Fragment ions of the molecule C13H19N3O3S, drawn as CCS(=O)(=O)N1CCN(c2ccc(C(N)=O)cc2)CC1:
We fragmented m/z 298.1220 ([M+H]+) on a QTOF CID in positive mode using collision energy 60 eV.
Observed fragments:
77.039 [9] C6H5+
79.055 [5] C6H7+
91.054 [9]
103.054 [8] C8H7+
104.050 [8] C7H6N+
105.058 [10] C7H7N+
106.065 [16] C7H8N+
117.058 [5] C8H7N+
118.066 [16] C8H8N+
120.081 [49] C8H10N+
132.045 [36] C8H6NO+
146.060 [9] C9H8NO+
148.064 [10] C8H8N2O+
149.071 [15] C8H9N2O+
160.100 [16] C10H12N2+
163.087 [100] C9H11N2O+
CCS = 169.6
